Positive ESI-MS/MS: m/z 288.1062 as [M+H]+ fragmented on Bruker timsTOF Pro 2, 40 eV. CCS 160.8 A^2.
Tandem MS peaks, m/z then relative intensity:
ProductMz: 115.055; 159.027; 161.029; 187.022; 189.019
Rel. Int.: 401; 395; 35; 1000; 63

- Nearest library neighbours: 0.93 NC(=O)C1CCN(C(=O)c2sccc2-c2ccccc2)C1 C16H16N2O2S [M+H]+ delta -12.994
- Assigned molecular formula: C16H17NO2S
- Peak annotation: 187.022 C11H7OS+; 161.029 C9H7NS+; 159.027 C10H7S+
- What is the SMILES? O=C(NC1CCOC1C)c1cscc1-c1ccccc1
